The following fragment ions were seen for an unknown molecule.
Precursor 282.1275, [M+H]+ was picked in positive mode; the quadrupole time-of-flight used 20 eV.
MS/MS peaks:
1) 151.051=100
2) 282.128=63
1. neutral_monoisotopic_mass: 281.1198
2. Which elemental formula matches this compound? C13H19N3O2S
3. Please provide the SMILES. CC1CN(C(=O)c2cc3n(n2)CCCO3)CC(C)S1
